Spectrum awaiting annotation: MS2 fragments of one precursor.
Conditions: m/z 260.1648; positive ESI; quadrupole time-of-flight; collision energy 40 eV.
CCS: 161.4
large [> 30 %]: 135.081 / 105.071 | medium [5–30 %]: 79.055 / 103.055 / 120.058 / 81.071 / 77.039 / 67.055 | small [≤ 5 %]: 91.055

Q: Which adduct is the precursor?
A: [M+H]+
Q: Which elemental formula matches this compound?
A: C16H21NO2
Q: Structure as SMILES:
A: COc1cccc(CCNC(=O)CC2C=CCC2)c1
Q: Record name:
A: 2-(cyclopent-2-en-1-yl)-N-[2-(3-methoxyphenyl)ethyl]acetamide
